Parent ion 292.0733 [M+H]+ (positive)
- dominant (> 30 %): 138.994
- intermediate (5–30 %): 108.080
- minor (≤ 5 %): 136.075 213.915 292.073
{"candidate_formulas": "C15H14ClNO3 (-0.7 ppm), C13H10FN3O4 (+1.7 ppm), C9H17F3NO2PS (-3.3 ppm); 24 CHNOPSFCl formulas within 5 ppm", "formula": "C15H14ClNO3", "class": "Organic oxygen compounds > Organooxygen compounds > Carbonyl compounds", "smiles": "Cc1cc(CC(=O)O)n(C)c1C(=O)c1ccc(Cl)cc1", "name": "zomepirac", "instrument": "Orbitrap ID-X", "collision_energy": "NCE 20%"}
